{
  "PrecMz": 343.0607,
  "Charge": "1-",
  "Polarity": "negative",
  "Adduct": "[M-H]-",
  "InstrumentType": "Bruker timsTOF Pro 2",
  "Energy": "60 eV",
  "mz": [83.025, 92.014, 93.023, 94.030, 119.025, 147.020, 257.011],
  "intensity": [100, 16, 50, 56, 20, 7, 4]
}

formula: C16H13ClN4O3
smiles: Cc1nc(C(NC(=O)c2cncc(O)c2)c2ccc(Cl)cc2)no1
name: N-[(4-chlorophenyl)(5-methyl-1,2,4-oxadiazol-3-yl)methyl]-5-hydroxypyridine-3-carboxamide
